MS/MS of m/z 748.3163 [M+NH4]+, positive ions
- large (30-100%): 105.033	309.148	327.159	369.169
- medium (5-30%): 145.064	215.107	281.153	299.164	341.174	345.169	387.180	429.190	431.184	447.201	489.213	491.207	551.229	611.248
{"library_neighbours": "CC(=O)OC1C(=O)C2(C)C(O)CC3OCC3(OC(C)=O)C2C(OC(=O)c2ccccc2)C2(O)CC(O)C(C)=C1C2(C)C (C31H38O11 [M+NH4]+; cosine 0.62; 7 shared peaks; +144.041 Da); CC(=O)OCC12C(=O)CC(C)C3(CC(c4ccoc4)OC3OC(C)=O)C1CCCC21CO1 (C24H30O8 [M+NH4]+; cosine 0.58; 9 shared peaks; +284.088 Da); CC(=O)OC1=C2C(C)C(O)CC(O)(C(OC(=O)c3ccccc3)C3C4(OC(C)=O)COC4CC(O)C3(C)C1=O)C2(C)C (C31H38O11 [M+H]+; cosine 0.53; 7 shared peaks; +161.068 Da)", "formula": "C37H46O15", "class": "Organic acids and derivatives / Carboxylic acids and derivatives", "groups": "ester; ketone; alcohol; benzene ring", "name": "Kansuinin A", "smiles": "c1cccc(C(=O)OC2C(OC(C)=O)C(=C)C(OC(C)=O)C3C(OC(C)=O)C(C)CC3(OC(C)=O)C3(O)OC(C(=O)C3C)C(C)(C)C2OC(C)=O)c1", "instrument": "Orbitrap ID-X", "collision_energy": "NCE 20"}
